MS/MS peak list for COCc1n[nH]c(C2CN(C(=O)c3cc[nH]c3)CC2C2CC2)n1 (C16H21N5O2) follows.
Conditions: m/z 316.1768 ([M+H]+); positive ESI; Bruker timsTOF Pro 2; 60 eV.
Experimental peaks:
94.0291:100[C5H4NO+] 133.0764:12[C8H9N2+] 133.0641:7 162.1037:7[C9H12N3+] 147.0796:5 80.0497:5[C5H6N+] 79.0544:4[C6H7+] 121.0766:3[C7H9N2+] 122.0966:3[C8H12N+] 92.0497:3[C6H6N+] 108.0808:3[C7H10N+] 94.0652:2[C6H8N+] 82.0655:2[C5H8N+] 93.0586:2[C6H7N+] 77.0386:2[C6H5+]
CCS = 175.8
